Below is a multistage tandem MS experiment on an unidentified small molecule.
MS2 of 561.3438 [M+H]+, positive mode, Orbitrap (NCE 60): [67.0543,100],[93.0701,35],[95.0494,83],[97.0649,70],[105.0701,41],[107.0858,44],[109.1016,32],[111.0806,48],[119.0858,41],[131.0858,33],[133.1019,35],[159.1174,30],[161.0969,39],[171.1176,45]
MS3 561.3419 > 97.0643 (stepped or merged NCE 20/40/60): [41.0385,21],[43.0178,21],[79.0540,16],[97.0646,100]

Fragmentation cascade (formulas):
C32H49O8+ -(C26H40O7)-> C6H9O+
formula: C32H48O8
class: Lipids and lipid-like molecules > Steroids and steroid derivatives
smiles: CC(=O)OC(C)(C)C=CC(=O)C(C)(O)C1C(O)CC2(C)C3CC=C4C(CC(O)C(O)C4(C)C)C3(C)C(=O)CC12C
name: CUCURBITACIN Q1
main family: Elaeocarpaceae
